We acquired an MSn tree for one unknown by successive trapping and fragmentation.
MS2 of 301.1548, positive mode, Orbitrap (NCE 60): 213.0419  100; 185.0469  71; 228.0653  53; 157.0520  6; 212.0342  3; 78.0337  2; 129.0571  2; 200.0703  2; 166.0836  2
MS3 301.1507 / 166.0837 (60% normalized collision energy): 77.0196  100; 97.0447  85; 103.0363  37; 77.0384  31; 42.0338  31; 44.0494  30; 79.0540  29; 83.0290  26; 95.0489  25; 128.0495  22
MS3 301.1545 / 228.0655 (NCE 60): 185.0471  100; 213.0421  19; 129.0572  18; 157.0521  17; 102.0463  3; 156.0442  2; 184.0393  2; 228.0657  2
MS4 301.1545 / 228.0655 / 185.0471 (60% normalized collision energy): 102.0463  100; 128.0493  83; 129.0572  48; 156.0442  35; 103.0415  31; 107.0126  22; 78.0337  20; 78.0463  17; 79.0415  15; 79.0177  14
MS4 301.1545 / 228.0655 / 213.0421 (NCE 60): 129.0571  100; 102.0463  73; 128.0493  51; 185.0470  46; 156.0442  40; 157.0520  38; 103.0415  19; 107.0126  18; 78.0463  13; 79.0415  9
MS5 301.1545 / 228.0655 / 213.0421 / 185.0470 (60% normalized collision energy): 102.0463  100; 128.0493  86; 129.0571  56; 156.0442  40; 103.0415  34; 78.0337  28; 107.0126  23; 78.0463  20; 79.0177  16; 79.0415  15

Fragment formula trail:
C17H21N2O3+, minus C4H11N gives C13H10NO3+, minus C2H3O gives C11H7NO2+
C17H21N2O3+, minus C4H11N gives C13H10NO3+, minus CH3 gives C12H7NO3+, minus CO gives C11H7NO2+
How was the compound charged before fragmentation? [M+H]+. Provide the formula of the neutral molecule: C17H20N2O3. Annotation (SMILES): CCN(CC)C(=O)c1cccnc1Oc1ccccc1OC.
